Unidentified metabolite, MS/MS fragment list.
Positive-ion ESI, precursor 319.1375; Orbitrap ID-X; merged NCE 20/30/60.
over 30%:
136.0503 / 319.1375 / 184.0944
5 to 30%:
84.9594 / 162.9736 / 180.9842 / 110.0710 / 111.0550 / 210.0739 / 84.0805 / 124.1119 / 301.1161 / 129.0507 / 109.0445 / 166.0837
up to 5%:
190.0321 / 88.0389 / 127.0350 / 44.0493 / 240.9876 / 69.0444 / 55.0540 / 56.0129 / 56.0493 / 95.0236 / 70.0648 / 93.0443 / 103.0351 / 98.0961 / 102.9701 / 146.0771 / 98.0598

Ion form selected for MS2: [M+H]+
Which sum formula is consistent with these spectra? C13H17F3N4O2
Identify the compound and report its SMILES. Cc1nccc(NC(=O)N2CCCC(O)(C(F)(F)F)CC2)n1
What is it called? 4-hydroxy-N-(2-methylpyrimidin-4-yl)-4-(trifluoromethyl)azepane-1-carboxamide
